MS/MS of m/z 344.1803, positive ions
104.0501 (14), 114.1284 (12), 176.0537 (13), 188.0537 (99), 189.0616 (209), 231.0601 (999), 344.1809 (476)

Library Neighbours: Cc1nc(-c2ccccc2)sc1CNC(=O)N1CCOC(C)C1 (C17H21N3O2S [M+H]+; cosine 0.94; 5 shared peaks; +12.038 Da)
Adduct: [M+H]+
Candidate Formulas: C15H28ClF2NO3 (+1.3 ppm), C10H26ClN7O4 (-1.3 ppm), C19H25N3OS (+3.5 ppm), C10H25N5O8 (+7.9 ppm); 43 CHNOPSFCl formulas within 10 ppm
Formula: C19H25N3OS
Smiles: Cc1nc(-c2ccccc2)sc1CNC(=O)N(C)C1CCCCC1
Instrument: Bruker timsTOF Pro 2
Collision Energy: stepped 20/40/60 eV
Ccs: 190.9
